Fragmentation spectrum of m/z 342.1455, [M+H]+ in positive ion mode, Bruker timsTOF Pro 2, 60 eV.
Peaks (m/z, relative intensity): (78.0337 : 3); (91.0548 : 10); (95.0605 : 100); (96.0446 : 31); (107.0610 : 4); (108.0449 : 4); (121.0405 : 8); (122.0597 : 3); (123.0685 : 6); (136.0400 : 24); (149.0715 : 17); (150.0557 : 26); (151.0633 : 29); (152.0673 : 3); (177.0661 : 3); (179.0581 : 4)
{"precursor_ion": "C18H20N3O4+", "fragments": "151.0633 C8H9NO2+, 96.0446 C5H6NO+, 95.0605 C5H7N2+", "formula": "C18H19N3O4", "rdbe": "11", "groups": "amide, lactam, methoxy, benzene ring, pyridine", "smiles": "COc1ccc(N2CC(C(=O)Nc3ccncc3)CC2=O)c(OC)c1"}
